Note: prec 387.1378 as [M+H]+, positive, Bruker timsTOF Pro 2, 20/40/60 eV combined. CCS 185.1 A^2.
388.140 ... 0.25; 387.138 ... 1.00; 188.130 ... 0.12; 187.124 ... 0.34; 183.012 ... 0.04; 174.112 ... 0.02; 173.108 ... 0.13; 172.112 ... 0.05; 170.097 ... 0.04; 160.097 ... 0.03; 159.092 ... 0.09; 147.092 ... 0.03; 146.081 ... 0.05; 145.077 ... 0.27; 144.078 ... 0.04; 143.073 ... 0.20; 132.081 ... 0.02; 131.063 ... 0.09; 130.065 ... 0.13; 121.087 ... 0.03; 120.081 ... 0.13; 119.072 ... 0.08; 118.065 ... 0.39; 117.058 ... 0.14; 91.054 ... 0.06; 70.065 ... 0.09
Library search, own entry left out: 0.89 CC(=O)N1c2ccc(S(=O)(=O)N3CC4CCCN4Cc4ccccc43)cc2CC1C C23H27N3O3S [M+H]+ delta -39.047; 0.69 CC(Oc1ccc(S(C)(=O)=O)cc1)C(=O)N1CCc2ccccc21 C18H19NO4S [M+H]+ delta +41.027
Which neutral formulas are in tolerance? C20H22N2O4S (+1.3 ppm), C14H25Cl2F5N2 (-2.5 ppm), C13H19FN8O3S (+5.3 ppm), C17H24ClFN4OS (-9.9 ppm); 140 CHNOPSFCl formulas within 10 ppm
What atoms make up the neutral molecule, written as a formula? C20H22N2O4S
Product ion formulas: 187.124 C12H15N2+, 145.077 C9H9N2+, 118.065 C8H8N+
Key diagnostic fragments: 91.054 = benzyl/tropylium; 70.065 = pyrrolinium (proline/pyrrolidine immonium)
How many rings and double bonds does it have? 11
Report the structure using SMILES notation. O=S(=O)(c1ccc2c(c1)OCCO2)N1CC2CCCN2Cc2ccccc21
